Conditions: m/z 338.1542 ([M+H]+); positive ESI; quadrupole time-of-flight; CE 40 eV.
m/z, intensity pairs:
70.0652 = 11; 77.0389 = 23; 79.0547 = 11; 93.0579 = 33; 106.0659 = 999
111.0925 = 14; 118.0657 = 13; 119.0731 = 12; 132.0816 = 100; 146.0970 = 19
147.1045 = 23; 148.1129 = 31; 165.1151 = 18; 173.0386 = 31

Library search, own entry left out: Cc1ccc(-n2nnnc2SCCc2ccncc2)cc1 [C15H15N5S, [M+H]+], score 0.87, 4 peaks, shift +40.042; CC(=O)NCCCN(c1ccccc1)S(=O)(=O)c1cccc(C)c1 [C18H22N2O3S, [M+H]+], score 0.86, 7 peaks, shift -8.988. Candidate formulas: C9H23N9OS2 (+0.7 ppm), C14H17F2N7O (+2.0 ppm), C16H23N3O3S (+2.7 ppm), C9H20FN9O2S (+7.3 ppm); 47 CHNOPSFCl formulas within 10 ppm. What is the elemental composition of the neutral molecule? C16H23N3O3S. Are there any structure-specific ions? 77.0389 = phenyl. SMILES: CCC(O)CN(c1ccccc1)S(=O)(=O)c1c[nH]c(C(C)C)n1.
